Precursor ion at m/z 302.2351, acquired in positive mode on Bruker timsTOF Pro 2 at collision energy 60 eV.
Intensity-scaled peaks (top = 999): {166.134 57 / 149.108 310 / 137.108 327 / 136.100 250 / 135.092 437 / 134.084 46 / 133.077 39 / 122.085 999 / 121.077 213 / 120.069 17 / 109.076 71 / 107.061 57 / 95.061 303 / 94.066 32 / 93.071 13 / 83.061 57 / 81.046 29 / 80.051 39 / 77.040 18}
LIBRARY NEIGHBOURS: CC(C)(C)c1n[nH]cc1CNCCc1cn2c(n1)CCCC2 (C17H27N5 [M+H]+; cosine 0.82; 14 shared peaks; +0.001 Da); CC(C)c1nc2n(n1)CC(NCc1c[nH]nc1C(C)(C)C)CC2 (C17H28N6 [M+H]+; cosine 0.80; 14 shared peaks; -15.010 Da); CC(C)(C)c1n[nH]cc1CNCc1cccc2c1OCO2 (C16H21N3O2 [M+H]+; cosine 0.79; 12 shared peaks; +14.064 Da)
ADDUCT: [M+H]+
NEUTRAL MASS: 301.2266
FORMULA: C17H27N5
PRECURSOR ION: C17H28N5+
FRAGMENTS: 149.108 C9H13N2+, 137.108 C8H13N2+, 135.092 C8H11N2+, 122.085 C7H10N2+, 95.061 C5H7N2+
SMILES: Cc1cn2c(n1)C(CNCc1c[nH]nc1C(C)(C)C)CCC2
